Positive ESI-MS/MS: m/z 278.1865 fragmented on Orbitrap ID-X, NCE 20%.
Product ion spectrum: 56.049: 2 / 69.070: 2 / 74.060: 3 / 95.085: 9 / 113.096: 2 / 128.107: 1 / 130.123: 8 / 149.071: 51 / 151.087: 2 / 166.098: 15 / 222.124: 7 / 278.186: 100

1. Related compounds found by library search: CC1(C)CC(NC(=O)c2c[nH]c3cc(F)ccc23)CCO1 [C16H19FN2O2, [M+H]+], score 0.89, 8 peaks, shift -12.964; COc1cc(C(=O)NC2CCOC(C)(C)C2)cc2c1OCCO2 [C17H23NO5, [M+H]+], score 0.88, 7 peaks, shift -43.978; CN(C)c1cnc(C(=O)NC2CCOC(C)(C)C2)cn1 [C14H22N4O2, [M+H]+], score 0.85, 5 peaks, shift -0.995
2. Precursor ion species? [M+H]+
3. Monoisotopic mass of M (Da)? 277.1790
4. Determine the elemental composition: C15H23N3O2
5. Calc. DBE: 6
6. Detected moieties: amide, pyrimidine
7. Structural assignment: CC(C)c1ncncc1C(=O)NC1CCOC(C)(C)C1
